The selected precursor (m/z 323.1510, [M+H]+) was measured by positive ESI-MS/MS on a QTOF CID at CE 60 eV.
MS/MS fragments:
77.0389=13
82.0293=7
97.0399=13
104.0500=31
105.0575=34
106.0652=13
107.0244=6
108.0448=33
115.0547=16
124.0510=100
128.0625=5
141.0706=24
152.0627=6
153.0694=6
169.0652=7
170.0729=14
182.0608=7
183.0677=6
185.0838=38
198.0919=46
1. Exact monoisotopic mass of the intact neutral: 322.1430
2. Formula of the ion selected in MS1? C18H19N4O2+
3. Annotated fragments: 198.0919 C13H12NO+; 185.0838 C10H9N4+; 124.0510 C5H6N3O+
4. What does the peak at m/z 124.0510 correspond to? C5H6N3O+
5. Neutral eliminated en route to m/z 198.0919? C5H7N3O
6. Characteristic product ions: 77.0389 = phenyl
7. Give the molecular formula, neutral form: C18H18N4O2
8. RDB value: 12
9. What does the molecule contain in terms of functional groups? amide, aniline nitrogen, benzene ring, pyrazole
10. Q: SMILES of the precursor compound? c1(C(=O)N(C)c2ccc(Oc3ccccc3)cc2)cnn(C)c1N
11. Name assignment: 5-amino-N,1-dimethyl-N-(4-phenoxyphenyl)-1H-pyrazole-4-carboxamide
